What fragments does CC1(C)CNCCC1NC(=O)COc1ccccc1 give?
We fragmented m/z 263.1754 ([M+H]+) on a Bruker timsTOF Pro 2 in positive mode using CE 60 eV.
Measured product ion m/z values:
Abundant (> 30 %): 83.0864 [C6H11+] / 77.0387 [C6H5+] / 112.1123 [C7H14N+] / 70.0649 [C4H8N+] / 96.0818 [C6H10N+] / 107.0496 [C7H7O+]. Less abundant (5–30 %): 79.0548 [C6H7+] / 82.0655 [C5H8N+] / 68.0502 [C4H6N+] / 95.0498 [C6H7O+] / 69.0562 [C4H7N+] / 95.0848 [C7H11+].
